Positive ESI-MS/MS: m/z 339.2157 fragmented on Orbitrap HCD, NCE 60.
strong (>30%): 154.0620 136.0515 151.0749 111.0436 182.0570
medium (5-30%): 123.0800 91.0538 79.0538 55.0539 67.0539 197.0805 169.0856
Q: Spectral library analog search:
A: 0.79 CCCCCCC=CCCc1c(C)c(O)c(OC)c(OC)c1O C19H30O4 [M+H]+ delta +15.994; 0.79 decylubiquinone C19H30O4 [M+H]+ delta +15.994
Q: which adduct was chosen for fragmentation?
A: [M+H]+
Q: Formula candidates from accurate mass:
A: C12H27FN6O4 (+1.9 ppm), C19H30O5 (-2.7 ppm), C23H30S (+4.7 ppm); 11 CHNOPSFCl formulas within 5 ppm
Q: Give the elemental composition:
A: C19H30O5
Q: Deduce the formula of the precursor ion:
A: C19H31O5+
Q: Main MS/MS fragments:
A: 182.0570 C9H10O4+; 154.0620 C8H10O3+; 151.0749 C9H11O2+; 136.0515 C8H8O2+; 123.0800 C8H11O+; 111.0436 C6H7O2+; 91.0538 C7H7+; 79.0538 C6H7+
Q: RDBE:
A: 5
Q: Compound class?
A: Quinone and hydroquinone lipids
Q: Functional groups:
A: ketone; alcohol; methoxy; long alkyl chain
Q: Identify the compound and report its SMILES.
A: COC1=C(OC)C(=O)C(CCCCCCCCCCO)=C(C)C1=O
Q: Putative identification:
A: idebenone
